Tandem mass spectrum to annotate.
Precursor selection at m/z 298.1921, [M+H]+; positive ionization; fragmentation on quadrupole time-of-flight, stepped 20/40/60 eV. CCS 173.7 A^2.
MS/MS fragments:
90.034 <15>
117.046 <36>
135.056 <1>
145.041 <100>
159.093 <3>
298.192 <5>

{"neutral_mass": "297.1841", "fragments": "145.041 C8H5N2O+, 117.046 C7H5N2+, 90.034 C6H4N+", "formula": "C18H23N3O", "smiles": "O=C(c1cccc2[nH]ncc12)N(CC1CCCCC1)C1CC1", "name": "N-(cyclohexylmethyl)-N-cyclopropyl-1H-indazole-4-carboxamide"}
